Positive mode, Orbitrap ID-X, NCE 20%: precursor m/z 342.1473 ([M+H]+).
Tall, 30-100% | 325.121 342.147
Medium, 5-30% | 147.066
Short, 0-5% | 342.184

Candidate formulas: C16H16FN7O (0.0 ppm), C13H25F2N3OS2 (-2.0 ppm), C18H20ClN5 (-2.1 ppm), C16H24NO5P (+2.4 ppm), C14H21FN5O2P (-4.9 ppm); 28 CHNOPSFCl formulas within 5 ppm. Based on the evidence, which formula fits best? C18H20ClN5. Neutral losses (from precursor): H3N (ammonia) to 325.121. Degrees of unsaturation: 11. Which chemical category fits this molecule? Organoheterocyclic compounds > Piperidines > Benzylpiperidines. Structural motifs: primary amine; benzene ring; piperidine; pyrimidine; aryl chloride. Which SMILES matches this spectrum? c1cc2c(N3CCC(N)(Cc4ccc(Cl)cc4)CC3)ncnc2[nH]1.
